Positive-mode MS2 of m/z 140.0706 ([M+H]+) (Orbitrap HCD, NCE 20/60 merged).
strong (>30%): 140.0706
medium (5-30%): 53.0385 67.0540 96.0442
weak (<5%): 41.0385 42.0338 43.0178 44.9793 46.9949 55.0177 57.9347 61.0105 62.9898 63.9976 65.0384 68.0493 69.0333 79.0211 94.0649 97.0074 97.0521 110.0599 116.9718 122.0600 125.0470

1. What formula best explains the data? C7H9NO2
2. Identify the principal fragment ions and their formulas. 96.0442 C5H6NO+; 94.0649 C6H8N+
3. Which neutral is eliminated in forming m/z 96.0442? C2H4O
4. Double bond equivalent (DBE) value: 4
5. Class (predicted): Pyridines and derivatives / Methylpyridines
6. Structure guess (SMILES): Cc1c(O)c(=O)ccn1C
7. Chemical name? deferiprone
